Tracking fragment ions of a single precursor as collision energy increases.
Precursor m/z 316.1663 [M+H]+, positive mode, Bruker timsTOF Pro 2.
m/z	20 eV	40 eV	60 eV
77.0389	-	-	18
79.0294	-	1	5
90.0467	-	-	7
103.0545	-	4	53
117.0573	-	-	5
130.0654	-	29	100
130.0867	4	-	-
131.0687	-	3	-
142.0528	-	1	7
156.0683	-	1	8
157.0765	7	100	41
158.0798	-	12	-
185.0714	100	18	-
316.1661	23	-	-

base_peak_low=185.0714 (C11H9N2O+); base_peak_high=130.0654 (C9H8N+)
1. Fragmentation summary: 185.0714 C11H9N2O+; 157.0765 C10H9N2+; 130.0654 C9H8N+; 103.0545 C8H7+; 77.0389 C6H5+
2. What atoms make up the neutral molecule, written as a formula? C17H21N3O3
3. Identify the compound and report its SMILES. COC1CC(CO)N(Cc2ccc(Oc3cnccn3)cc2)C1
